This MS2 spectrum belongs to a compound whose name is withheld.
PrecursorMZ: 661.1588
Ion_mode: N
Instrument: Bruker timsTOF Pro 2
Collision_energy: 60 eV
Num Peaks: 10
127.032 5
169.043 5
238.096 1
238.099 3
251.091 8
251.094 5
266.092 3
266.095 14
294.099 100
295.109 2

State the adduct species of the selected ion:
[2M-H]-
What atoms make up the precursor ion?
C30H27Cl2N10O4-
Fragment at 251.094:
C14H11N4O-
Which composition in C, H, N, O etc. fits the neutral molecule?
C15H14ClN5O2
Ring/double-bond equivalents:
11
Proposed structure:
N#Cc1ccc(Cl)c(C(=O)N2CCCCC2c2nc(=O)[nH][nH]2)c1
